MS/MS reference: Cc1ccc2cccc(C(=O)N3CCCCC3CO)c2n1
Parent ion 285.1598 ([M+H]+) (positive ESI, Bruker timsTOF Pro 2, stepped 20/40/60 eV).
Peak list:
strong (>30%): 115.0546 142.0657 [C10H8N+] 170.0611 [C11H8NO+] 267.1510 [C17H19N2O+]
medium (5-30%): 98.0969 [C6H12N+] 188.0712
weak (<5%): 140.0505 [C10H6N+] 141.0581 [C10H7N+]
